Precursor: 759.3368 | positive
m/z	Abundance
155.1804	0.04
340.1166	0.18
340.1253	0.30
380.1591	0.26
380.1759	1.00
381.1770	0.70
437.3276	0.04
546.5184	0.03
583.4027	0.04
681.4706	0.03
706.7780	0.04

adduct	[2M+H]+
formula	C20H21N5O3
instrument	Bruker timsTOF Pro 2
collision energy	20 eV
ccs	250.2
